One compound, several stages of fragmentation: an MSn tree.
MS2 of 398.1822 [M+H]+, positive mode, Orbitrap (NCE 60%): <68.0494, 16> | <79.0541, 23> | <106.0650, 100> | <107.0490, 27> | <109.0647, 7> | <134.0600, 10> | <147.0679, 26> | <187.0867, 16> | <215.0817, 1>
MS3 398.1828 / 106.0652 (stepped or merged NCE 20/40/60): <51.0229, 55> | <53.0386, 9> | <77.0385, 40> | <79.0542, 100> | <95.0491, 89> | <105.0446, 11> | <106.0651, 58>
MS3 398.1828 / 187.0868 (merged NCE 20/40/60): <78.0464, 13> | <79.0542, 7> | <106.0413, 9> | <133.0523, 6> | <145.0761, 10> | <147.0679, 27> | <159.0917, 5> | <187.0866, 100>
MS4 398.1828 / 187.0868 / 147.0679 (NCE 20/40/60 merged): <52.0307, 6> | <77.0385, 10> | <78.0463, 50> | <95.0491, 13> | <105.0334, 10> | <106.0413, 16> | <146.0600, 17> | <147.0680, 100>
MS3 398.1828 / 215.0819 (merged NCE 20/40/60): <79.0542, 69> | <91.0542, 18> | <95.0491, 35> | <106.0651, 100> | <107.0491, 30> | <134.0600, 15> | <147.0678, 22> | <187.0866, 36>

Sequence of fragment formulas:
C20H24N5O4+, minus C13H16N4O4 gives C7H8N+
C20H24N5O4+, minus C9H13N3O3 gives C11H11N2O+, minus C2H2N gives C9H9NO+
C20H24N5O4+, minus C8H13N3O2 gives C12H11N2O2+
Q: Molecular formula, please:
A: C20H23N5O4
Q: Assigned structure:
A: CCc1nnc(C2CC(O)CN2C(=O)C2=NN(c3cccc(C)c3)C(=O)CC2)o1
